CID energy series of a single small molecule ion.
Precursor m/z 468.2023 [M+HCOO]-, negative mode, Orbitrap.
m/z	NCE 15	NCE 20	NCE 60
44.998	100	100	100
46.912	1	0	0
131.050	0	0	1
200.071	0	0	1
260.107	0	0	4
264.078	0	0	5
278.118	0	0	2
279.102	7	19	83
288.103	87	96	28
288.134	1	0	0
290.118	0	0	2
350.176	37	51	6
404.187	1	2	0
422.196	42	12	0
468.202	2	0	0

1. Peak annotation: 422.196 C25H28NO5-, 350.176 C22H24NO3-, 288.103 C19H14NO2-, 279.102 C18H15O3-
2. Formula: C25H29NO5
3. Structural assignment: Cc1c(Cc2ccccc2)c(=O)oc2cc(C)cc(OC(C)C(=O)NCCCOC)c12
4. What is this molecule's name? 2-[(3-benzyl-4,7-dimethyl-2-oxo-2H-chromen-5-yl)oxy]-N-(3-methoxypropyl)propanamide
